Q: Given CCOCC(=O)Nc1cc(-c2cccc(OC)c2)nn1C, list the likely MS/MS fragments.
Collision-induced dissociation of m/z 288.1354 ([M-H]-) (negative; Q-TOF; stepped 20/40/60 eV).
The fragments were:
# +++ (> 30 %)
214.0621 [C11H8N3O2-], 288.1357 [C15H18N3O3-]
# ++ (5–30 %)
118.0299, 171.0437, 186.0670 [C10H8N3O-], 187.0752, 199.0387, 202.0984 [C11H12N3O-], 260.1036 [C13H14N3O3-], 273.1123 [C14H15N3O3-]
# + (≤ 5 %)
156.0324
CCS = 177.6
